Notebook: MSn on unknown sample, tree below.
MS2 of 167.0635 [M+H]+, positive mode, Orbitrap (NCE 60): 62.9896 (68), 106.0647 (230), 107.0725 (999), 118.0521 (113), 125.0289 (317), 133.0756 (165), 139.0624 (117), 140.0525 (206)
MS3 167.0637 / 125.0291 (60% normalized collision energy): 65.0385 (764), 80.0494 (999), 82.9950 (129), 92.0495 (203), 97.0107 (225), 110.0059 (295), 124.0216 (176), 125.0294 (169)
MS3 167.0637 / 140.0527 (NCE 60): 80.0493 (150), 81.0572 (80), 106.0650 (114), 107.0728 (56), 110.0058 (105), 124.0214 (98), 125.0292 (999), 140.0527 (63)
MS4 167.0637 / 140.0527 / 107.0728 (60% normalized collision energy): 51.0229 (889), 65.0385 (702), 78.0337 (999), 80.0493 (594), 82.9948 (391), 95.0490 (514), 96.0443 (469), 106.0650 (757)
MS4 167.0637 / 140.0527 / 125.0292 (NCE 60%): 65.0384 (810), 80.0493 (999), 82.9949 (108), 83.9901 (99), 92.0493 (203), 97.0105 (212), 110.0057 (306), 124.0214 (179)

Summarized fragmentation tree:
C8H11N2S+, minus C2H4N gives C6H7NS+
C8H11N2S+, minus CHN gives C7H10NS+, minus HS gives C7H9N+
C8H11N2S+, minus CHN gives C7H10NS+, minus CH3 gives C6H7NS+
1. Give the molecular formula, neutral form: C8H10N2S
2. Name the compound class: Organoheterocyclic compounds > Pyridines and derivatives
3. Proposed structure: CCc1cc(C(=N)S)ccn1
4. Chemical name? ethionamide
